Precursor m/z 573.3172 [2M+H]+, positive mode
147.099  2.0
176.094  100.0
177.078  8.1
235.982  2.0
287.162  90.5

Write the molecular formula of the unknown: C14H18N6O. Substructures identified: lactam. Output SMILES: CC1NC(=O)CCC1Nc1nccn2c(C3CC3)nnc12. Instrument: Bruker timsTOF Pro 2. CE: 60 eV. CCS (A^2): 222.9.
